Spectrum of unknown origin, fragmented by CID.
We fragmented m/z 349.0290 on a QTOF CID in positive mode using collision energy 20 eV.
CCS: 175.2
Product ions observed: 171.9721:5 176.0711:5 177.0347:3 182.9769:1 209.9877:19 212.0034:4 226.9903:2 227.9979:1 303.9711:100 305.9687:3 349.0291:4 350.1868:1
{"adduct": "[M+H]+", "precursor_ion": "C12H15Cl2N4O2S+", "fragments": "303.9711 C10H8Cl2N3O2S+", "formula": "C12H14Cl2N4O2S", "rdbe": "7", "groups": "sulfonamide, benzene ring, aryl chloride", "smiles": "CN(C)S(=O)(=O)CCc1cn(-c2cccc(Cl)c2Cl)nn1", "name": "2-[1-(2,3-dichlorophenyl)-1H-1,2,3-triazol-4-yl]-N,N-dimethylethane-1-sulfonamide"}
